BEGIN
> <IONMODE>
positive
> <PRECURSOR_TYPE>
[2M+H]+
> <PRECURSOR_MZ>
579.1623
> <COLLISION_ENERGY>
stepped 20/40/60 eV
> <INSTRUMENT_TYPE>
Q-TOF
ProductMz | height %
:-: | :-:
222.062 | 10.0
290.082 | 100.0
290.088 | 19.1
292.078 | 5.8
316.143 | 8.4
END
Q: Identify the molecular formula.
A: C15H15NO3S
